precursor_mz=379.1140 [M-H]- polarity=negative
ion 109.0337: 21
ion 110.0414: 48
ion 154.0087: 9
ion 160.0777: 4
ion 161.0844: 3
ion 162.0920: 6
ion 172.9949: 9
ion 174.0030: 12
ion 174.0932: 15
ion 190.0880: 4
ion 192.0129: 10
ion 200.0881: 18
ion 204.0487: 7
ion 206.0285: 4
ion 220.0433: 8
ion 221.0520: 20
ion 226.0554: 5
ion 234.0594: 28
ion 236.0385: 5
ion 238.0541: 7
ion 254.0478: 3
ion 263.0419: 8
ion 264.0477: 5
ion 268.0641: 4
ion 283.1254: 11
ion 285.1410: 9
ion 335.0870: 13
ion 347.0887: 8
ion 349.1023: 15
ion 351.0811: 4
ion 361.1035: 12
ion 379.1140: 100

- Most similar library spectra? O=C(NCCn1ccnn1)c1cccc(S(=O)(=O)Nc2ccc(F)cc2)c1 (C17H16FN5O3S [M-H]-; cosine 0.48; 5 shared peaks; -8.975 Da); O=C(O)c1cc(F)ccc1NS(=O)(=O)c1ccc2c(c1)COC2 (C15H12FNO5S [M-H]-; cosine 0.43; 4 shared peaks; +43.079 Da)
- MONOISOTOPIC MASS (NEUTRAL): 380.1206
- Which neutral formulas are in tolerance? C13H24F3O7P (+0.3 ppm), C18H27ClF2S2 (+0.5 ppm), C18H21FN2O4S (+1.8 ppm), C10H25N2O11P (+4.4 ppm), C17H24F3O2PS (+6.9 ppm); 144 CHNOPSFCl formulas within 10 ppm
- So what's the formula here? C18H21FN2O4S
- Which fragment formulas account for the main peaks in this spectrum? 349.1023 C17H18FN2O3S-, 234.0594 C12H12NO2S-, 110.0414 C6H5FN-
- Which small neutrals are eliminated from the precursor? CH2O (formaldehyde) to 349.1023
- Predicted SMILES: CCN(CCO)C(=O)c1cc(S(=O)(=O)Nc2ccc(F)cc2)ccc1C
- Structure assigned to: N-ethyl-5-[(4-fluorophenyl)sulfamoyl]-N-(2-hydroxyethyl)-2-methylbenzamide
- MS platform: Bruker timsTOF Pro 2
- Collision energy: 40 eV
- CCS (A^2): 183.6
